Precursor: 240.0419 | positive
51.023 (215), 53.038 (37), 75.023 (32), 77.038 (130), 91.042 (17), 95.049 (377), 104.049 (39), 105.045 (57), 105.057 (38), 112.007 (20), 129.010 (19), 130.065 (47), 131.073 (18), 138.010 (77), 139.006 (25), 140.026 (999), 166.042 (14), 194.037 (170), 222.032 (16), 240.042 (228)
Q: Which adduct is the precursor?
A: [M+H]+
Q: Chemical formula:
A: C11H10ClNO3
Q: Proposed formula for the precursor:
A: C11H11ClNO3+
Q: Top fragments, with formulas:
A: 194.037 C10H9ClNO+, 140.026 C7H7ClN+, 138.010 C7H5ClN+, 77.038 C6H5+, 51.023 C4H3+
Q: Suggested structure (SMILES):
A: O=C(O)C1CC(=O)N(c2ccccc2Cl)C1
Q: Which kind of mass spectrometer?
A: Orbitrap ID-X, MSn scans merged into one pseudo-MS2
Q: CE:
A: NCE 20/30/40/60 merged
